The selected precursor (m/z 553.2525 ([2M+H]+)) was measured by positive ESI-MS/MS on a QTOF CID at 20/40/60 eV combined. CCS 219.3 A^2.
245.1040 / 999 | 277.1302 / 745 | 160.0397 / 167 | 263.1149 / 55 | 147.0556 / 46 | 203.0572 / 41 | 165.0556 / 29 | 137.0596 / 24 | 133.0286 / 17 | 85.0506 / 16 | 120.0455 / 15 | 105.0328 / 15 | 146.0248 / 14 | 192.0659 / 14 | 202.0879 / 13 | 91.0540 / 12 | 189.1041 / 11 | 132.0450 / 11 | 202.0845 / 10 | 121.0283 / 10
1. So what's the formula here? C13H16N4O3
2. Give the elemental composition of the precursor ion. C26H33N8O6+
3. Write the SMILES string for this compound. CCCn1nnnc1COc1cccc(C(=O)OC)c1
4. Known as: methyl 3-[(1-propyl-1H-1,2,3,4-tetrazol-5-yl)methoxy]benzoate
